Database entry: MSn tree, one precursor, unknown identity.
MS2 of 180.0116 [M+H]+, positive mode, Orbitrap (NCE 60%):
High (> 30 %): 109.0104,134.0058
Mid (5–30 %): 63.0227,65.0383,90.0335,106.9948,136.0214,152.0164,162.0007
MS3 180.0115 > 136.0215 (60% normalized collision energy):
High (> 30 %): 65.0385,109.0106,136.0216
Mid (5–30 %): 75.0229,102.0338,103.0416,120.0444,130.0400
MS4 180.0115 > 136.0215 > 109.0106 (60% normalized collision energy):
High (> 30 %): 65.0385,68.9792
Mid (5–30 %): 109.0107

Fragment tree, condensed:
C8H6NO2S+ -(CO2)-> C7H6NS+ -(CHN)-> C6H5S+
{"formula": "C8H5NO2S", "smiles": "O=C(O)c1cccc2cnsc12", "name": "Benzo[d]isothiazole-7-carboxylic acid"}
